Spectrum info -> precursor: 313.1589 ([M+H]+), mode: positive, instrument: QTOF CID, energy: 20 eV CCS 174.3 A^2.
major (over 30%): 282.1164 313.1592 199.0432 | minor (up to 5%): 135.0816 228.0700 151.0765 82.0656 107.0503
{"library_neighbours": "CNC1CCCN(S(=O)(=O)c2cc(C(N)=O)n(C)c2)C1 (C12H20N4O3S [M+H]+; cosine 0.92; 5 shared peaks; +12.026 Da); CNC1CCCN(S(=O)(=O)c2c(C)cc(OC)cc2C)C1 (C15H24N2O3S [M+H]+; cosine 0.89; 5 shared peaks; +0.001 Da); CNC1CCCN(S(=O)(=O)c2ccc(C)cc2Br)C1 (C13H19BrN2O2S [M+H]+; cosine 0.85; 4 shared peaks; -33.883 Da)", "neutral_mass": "312.1508", "formula": "C15H24N2O3S", "fragments": "282.1164 C14H20NO3S+; 199.0432 C9H11O3S+; 135.0816 C9H11O+", "neutral_losses": "CH5N (methylamine) to 282.1164", "smiles": "CCOc1ccc(S(=O)(=O)N2CCCC(NC)C2)c(C)c1"}
